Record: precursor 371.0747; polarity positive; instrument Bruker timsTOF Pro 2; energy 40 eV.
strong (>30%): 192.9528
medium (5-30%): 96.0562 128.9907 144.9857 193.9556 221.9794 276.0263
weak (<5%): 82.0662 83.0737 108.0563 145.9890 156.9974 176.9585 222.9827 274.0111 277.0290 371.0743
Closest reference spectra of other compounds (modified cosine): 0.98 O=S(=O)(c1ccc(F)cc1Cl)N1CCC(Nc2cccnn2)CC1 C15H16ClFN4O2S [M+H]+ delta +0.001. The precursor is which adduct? [M+H]+. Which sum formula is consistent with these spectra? C15H16ClFN4O2S. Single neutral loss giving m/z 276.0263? C4H5N3. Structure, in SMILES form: O=S(=O)(c1ccc(Cl)cc1F)N1CCC(Nc2cccnn2)CC1.
